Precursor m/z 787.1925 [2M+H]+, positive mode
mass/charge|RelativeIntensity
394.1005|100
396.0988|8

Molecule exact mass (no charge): 393.0929. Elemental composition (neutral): C16H19N5O3S2. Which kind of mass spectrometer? Bruker timsTOF Pro 2. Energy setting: 20 eV. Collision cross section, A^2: 275.2.
